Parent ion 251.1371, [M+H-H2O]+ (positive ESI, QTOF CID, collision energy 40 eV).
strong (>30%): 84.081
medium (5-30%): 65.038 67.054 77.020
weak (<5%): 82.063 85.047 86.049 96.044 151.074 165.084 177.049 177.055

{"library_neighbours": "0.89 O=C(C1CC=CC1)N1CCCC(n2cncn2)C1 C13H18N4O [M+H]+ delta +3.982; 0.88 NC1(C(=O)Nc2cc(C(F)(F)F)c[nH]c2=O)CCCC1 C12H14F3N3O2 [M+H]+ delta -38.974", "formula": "C11H19F3N2O2", "fragments": "84.081 C5H10N+, 67.054 C5H7+, 65.038 C5H5+", "smiles": "CC(C)C(NC(=O)NC1CC(C)(O)C1)C(F)(F)F", "name": "1-[(1r,3s)-3-hydroxy-3-methylcyclobutyl]-3-[(2S)-1,1,1-trifluoro-3-methylbutan-2-yl]urea"}
